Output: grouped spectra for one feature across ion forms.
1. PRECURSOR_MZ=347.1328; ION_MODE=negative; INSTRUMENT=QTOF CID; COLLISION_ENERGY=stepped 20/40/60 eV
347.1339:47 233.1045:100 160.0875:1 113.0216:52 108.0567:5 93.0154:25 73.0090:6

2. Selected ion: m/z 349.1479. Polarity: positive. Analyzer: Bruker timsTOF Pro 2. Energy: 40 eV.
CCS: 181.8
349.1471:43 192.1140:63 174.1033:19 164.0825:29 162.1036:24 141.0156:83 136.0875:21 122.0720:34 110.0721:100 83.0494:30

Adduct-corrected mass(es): 348.1401 from 347.1328 as [M-H]-; 348.1406 from 349.1479 as [M+H]+.
- Top-ranked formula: C17H18F2N4O2
- Formula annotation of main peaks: from the [M-H]- precursor, 233.1045 C11H13N4O2-, 113.0216 C6H3F2-, 108.0567 C5H6N3-
- Write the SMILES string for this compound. Cc1nccc(NC2COCCC2NC(=O)c2cccc(F)c2F)n1
